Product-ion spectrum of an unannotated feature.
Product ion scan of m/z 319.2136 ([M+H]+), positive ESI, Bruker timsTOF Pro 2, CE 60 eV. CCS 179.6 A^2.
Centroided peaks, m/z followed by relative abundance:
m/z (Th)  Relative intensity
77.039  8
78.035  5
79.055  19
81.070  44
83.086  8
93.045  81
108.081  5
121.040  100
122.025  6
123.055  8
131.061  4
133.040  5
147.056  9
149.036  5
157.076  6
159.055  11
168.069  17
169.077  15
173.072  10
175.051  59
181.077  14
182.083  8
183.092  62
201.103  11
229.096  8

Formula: C17H26N4O2
Smiles: CNC(=O)c1cccnc1NC1CCCC(C(=O)NC(C)C)C1
